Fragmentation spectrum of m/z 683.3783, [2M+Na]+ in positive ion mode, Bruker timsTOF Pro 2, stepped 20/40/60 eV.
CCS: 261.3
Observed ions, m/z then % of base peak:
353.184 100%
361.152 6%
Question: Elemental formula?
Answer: C19H26N2O3
Question: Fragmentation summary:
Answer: 353.184 C19H26N2NaO3+
